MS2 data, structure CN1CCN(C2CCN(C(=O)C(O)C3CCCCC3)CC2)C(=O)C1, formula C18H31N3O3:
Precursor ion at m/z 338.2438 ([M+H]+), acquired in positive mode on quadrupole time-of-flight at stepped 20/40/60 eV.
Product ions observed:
major, over 30% at m/z 338.2444 198.1607.
moderate, 5 to 30% at m/z 320.2331 224.1418 115.0869 95.0858 84.0808 82.0651.
Ion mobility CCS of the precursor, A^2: 179.7
